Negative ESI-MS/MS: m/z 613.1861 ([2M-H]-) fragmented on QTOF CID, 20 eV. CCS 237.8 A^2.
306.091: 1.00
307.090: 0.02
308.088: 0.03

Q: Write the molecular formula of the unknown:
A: C16H18ClNO3
